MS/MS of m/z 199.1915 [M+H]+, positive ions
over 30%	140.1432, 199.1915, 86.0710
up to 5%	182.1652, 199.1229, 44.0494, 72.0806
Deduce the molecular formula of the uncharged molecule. C10H22N4. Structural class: Organonitrogen compounds / Guanidines. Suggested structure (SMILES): N(CCN1CCCCCCC1)=C(N)N. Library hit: guanethidine sulfate. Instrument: Orbitrap ID-X. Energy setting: 20% (normalized).
